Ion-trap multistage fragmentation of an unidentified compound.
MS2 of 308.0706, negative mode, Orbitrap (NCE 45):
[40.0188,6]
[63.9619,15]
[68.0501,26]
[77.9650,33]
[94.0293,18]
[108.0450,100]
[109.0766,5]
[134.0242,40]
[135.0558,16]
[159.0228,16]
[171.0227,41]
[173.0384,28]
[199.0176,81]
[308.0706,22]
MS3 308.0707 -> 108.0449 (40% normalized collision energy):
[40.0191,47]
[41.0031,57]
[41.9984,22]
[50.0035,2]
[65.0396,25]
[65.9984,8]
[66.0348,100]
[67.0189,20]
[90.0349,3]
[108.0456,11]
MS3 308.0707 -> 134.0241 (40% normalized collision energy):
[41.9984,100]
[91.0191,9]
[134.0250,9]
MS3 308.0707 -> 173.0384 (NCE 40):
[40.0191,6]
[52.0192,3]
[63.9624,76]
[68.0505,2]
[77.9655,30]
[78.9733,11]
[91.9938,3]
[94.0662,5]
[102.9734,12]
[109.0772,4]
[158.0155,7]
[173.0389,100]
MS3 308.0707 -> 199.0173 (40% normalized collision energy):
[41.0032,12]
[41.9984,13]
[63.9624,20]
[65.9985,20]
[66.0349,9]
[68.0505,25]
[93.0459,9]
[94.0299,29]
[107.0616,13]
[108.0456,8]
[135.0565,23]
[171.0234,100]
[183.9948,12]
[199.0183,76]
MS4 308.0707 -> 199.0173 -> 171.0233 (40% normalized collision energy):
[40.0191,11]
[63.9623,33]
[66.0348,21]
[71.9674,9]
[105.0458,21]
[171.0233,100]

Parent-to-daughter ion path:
C13H14N3O4S- -(C7H8N2O3S)-> C6H6NO-
C13H14N3O4S- -(C6H10N2O2S)-> C7H4NO2-
C13H14N3O4S- -(C7H5NO2)-> C6H9N2O2S-
C13H14N3O4S- -(C6H7NO)-> C7H7N2O3S- -(CO)-> C6H7N2O2S-
Adduct	[M-H]-
Formula	C13H15N3O4S
Smiles	CC1=NS(=O)(=O)NC(C)=C1CC(=O)Nc1cccc(O)c1
